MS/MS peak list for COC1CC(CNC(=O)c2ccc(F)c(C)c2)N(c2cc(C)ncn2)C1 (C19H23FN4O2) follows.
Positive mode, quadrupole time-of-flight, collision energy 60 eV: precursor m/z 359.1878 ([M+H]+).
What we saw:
> 80.0496  2
> 83.0295  14
> 93.0448  7
> 107.0609  6
> 109.0459  100
> 110.0714  2
> 122.0723  3
> 132.0687  2
> 133.0769  2
> 134.0719  40
> 137.0410  88
> 146.0716  3
> 147.0926  2
> 150.0681  3
> 159.0797  3
> 174.1037  16
Collision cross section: 188.3
